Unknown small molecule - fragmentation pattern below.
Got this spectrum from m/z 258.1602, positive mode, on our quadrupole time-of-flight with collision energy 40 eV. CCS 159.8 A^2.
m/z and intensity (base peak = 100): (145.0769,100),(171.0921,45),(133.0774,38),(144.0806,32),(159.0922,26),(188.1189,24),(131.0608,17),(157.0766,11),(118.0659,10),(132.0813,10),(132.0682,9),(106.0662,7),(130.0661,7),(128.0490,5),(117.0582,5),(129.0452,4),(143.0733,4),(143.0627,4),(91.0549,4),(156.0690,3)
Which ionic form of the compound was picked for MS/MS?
[M+H]+
What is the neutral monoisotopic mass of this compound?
257.1528
Which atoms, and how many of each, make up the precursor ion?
C15H20N3O+
Precursor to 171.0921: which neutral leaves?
C4H9NO
Assigned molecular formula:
C15H19N3O
Calc. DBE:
8
What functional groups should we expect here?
amide; aniline nitrogen; nitrile; benzene ring; piperazine
Library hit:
2-[4-(2-methylpropanoyl)piperazin-1-yl]benzonitrile
Suggested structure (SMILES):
CC(C)C(=O)N1CCN(c2ccccc2C#N)CC1
